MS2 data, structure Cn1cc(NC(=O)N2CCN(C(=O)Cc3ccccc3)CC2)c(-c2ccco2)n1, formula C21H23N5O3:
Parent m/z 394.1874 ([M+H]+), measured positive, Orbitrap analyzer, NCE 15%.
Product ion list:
large, over 30%: 87.0915 [C4H11N2+] / 113.0708 [C5H9N2O+] / 205.1334 [C12H17N2O+] / 394.1863 [C21H24N5O3+]. medium, 5 to 30%: 190.0608 [C9H8N3O2+] / 231.1127 [C13H15N2O2+] / 249.1230 / 276.1453 [C13H18N5O2+]. small, up to 5%: 91.0546 [C7H7+].
